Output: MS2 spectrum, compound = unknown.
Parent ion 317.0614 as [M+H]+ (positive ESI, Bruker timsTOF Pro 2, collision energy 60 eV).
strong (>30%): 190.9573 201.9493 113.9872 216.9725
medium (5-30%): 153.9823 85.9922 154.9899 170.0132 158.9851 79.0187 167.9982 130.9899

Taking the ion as [M+H]+, the neutral mass is 317.0614 - 1.0073 = 316.0541 Da.
Taking C14H17ClO4S from the 85 candidates at 10 ppm (+1.6 ppm error, RDBE 6).
Working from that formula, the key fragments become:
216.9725 C8H6ClO3S+, loss of C6H12O
201.9493 C7H3ClO3S+, loss of C7H15O
190.9573 C6H4ClO3S+, loss of C8H14O
170.0132 C8H7ClO2+, loss of C6H11O2S
154.9899 C7H4ClO2+, loss of C7H14O2S
153.9823 C7H3ClO2+, loss of C7H15O2S
113.9872 C5H3ClO+, loss of C9H15O3S
Structural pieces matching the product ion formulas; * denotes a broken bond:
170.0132 *c1cc2c(cc1Cl)OCCO2
These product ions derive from O=S(=O)(CC1CCCC1)c1cc2c(cc1Cl)OCCO2, molecular formula C14H17ClO4S.
